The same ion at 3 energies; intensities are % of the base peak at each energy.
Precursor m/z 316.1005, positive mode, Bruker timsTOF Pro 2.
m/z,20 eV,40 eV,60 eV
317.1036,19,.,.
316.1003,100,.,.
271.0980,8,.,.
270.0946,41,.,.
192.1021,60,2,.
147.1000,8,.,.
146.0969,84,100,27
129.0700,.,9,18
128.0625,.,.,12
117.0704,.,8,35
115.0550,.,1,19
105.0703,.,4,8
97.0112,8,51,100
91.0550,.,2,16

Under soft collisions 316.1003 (C17H18NO3S+) leads; under hard collisions 97.0112 (C5H5S+) leads.
{"adduct": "[M+H]+", "fragments": "270.0946 C16H16NOS+; 192.1021 C11H14NO2+; 146.0969 C10H12N+; 129.0700 C10H9+; 128.0625 C10H8+; 117.0704 C9H9+; 115.0550 C9H7+; 97.0112 C5H5S+", "formula": "C17H17NO3S", "smiles": "O=C(Cc1ccsc1)N1CCC(C(=O)O)(c2ccccc2)C1", "name": "3-phenyl-1-[2-(thiophen-3-yl)acetyl]pyrrolidine-3-carboxylic acid"}
